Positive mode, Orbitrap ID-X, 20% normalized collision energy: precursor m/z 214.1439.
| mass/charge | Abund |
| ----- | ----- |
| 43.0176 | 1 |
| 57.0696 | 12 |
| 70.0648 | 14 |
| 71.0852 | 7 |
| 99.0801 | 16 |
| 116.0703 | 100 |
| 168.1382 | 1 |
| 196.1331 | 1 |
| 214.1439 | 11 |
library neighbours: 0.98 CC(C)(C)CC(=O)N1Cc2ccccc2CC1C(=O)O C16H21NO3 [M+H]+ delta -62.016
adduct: [M+H]+
neutral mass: 213.1365
candidate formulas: C11H19NO3 (+0.6 ppm)
formula: C11H19NO3
fragments: 116.0703 C5H10NO2+; 99.0801 C6H11O+; 71.0852 C5H11+; 70.0648 C4H8N+; 57.0696 C4H9+
smiles: C(C(=O)N1CCCC1C(=O)O)C(C)(C)C
